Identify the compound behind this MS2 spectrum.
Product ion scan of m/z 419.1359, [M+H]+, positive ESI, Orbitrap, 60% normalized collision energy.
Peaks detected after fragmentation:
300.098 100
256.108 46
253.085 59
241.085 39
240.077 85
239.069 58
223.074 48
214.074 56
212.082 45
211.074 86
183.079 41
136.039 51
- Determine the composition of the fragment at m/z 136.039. C7H6NO2+
- Which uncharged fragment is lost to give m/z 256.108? C8H5NO3
- Anyone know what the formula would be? C22H18N4O5
- Write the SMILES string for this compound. O=C(Nc1ccc2c(c1)OCO2)c1cc2nccc(-c3ccc(OC)c(OC)c3)n2n1
- Name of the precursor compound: N-(2H-1,3-BENZODIOXOL-5-YL)-7-(3,4-DIMETHOXYPHENYL)PYRAZOLO[1,5-A]PYRIMIDINE-2-CARBOXAMIDE
